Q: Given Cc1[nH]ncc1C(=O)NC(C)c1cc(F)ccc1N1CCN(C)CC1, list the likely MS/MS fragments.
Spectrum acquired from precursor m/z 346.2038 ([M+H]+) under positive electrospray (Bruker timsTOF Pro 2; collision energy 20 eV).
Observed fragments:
- over 30%: 221.145 [C13H18FN2+],346.204 [C18H25FN5O+]
- 5 to 30%: 109.041 [C5H5N2O+],152.083 [C7H10N3O+],178.103 [C11H13FN+],195.130 [C11H16FN2+]
